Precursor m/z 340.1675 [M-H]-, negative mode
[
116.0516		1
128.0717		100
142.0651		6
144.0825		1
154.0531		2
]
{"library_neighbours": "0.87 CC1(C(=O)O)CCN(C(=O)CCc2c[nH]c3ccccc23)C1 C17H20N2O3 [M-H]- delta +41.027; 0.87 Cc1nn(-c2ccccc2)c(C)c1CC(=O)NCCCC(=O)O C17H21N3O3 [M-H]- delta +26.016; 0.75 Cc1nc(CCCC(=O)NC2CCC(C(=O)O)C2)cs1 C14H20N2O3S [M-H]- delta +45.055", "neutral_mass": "341.1739", "formula": "C19H23N3O3", "fragments": "142.0651 C10H8N-, 128.0717 C6H10NO2-", "groups": "carboxylic acid; amide; benzene ring; pyrrolidine; pyrazole", "smiles": "Cc1nn(-c2ccccc2)c(C)c1CC(=O)N1CCC(C)(C(=O)O)C1", "name": "1-[2-(3,5-dimethyl-1-phenyl-1H-pyrazol-4-yl)acetyl]-3-methylpyrrolidine-3-carboxylic acid", "instrument": "Bruker timsTOF Pro 2", "collision_energy": "60 eV", "ccs": "193.1"}
